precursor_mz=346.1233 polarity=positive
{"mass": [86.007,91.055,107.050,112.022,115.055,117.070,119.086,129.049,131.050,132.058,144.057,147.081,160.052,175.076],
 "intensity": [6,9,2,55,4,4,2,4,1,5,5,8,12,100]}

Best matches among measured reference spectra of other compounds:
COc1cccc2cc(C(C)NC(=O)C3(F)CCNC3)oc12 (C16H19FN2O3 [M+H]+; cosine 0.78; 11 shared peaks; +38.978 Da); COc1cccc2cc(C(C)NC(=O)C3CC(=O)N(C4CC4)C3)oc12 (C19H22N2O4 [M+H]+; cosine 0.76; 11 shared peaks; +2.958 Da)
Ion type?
[M+H]+
Elemental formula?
C17H19N3O3S
Which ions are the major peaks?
175.076 C11H11O2+; 147.081 C10H11O+; 144.057 C5H10N3S+; 129.049 C5H9N2S+; 115.055 C9H7+; 112.022 C5H6NS+; 91.055 C7H7+; 86.007 C3H4NS+
Which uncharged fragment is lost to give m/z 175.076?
C6H9N3OS
Groups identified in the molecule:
methoxy, urea, benzene ring, furan, thiazole
Resolved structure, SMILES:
n1ccsc1C(C)NC(=O)NC(C)c1cc2cccc(OC)c2o1
Can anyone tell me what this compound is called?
3-[1-(7-methoxy-1-benzofuran-2-yl)ethyl]-1-[1-(1,3-thiazol-2-yl)ethyl]urea
MS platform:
Bruker timsTOF Pro 2
Collision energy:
40 eV
